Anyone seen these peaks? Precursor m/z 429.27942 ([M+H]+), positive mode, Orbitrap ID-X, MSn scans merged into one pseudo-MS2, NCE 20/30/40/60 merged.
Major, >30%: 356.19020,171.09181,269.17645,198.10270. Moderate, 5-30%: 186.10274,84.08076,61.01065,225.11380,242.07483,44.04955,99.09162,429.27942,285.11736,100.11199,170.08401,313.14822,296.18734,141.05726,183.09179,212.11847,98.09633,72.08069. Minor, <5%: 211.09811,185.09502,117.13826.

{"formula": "C23H36N6S", "smiles": "CCN(CC)CCNC(=S)Nc1ccc2nc(N3CCN(CC)CC3)cc(C)c2c1", "name": "D-I03"}
